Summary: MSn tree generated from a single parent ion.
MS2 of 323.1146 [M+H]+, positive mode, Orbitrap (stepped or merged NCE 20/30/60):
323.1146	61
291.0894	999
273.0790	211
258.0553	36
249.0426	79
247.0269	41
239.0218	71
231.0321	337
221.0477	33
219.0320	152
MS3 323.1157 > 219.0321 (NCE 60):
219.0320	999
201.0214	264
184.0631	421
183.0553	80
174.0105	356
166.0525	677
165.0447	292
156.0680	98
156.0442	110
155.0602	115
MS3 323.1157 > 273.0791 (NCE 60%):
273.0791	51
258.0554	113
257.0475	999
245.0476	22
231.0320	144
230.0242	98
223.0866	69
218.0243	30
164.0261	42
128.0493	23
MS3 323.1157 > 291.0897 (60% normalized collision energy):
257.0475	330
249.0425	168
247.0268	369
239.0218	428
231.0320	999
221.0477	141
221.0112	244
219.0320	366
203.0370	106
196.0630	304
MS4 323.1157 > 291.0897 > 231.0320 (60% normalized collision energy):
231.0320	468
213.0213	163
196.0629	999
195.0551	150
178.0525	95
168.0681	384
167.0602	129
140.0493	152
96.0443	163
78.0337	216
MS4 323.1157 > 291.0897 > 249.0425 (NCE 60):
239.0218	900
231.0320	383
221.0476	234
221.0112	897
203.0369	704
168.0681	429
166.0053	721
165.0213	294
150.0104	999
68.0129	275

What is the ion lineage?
C16H20ClN2O3+ -(C5H12O2)-> C11H8ClN2O+
C16H20ClN2O3+ -(CH6O2)-> C15H14ClN2O+
C16H20ClN2O3+ -(CH4O)-> C15H16ClN2O2+ -(C3H8O)-> C12H8ClN2O+
C16H20ClN2O3+ -(CH4O)-> C15H16ClN2O2+ -(C3H6)-> C12H10ClN2O2+
{"formula": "C16H19ClN2O3", "name": "METHYL 8-CHLORO-4-[(3-METHYLBUTYL)AMINO]-2-OXO-1,2-DIHYDROQUINOLINE-3-CARBOXYLATE", "smiles": "COC(=O)c1c(NCCC(C)C)c2cccc(Cl)c2[nH]c1=O"}
